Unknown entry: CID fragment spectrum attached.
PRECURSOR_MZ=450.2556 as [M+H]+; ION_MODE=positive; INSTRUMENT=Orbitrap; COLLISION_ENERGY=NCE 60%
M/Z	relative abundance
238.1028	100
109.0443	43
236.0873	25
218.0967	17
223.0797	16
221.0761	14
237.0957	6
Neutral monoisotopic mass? 449.2479. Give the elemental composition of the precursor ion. C27H33FN3O2+. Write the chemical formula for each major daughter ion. 238.1028 C16H13FN+; 236.0873 C16H11FN+; 109.0443 C7H6F+. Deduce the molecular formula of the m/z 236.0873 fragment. C16H11FN+. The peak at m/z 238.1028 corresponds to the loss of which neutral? C11H20N2O2. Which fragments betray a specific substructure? 109.0443 = fluorobenzyl. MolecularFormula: C27H32FN3O2. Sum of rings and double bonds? 13. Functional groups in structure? amide; tertiary amine; benzene ring; indole; piperidine; aryl fluoride. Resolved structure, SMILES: O=C(NCC1CCCO1)C1CCN(Cc2cc3ccccc3n2Cc2ccc(F)cc2)CC1. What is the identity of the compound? 1-({1-[(4-FLUOROPHENYL)METHYL]-1H-INDOL-2-YL}METHYL)-N-[(OXOLAN-2-YL)METHYL]PIPERIDINE-4-CARBOXAMIDE.
